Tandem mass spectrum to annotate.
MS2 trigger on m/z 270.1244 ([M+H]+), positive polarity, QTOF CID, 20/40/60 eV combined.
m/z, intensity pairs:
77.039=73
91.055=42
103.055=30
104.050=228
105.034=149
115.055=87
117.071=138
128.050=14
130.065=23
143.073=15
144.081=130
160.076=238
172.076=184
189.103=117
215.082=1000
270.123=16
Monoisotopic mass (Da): 269.1164. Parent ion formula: C15H16N3O2+. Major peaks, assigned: 215.082 C12H11N2O2+, 189.103 C11H13N2O+, 172.076 C11H10NO+, 160.076 C10H10NO+, 144.081 C10H10N+, 77.039 C6H5+. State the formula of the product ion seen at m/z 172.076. C11H10NO+. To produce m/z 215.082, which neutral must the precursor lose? C3H5N. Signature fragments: 77.039 = phenyl. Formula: C15H15N3O2. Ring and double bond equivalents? 10. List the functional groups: urea; benzene ring; alkyne. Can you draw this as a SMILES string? C#CCNC(=O)NCCc1coc(-c2ccccc2)n1. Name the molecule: 1-[2-(2-phenyl-1,3-oxazol-4-yl)ethyl]-3-(prop-2-yn-1-yl)urea.
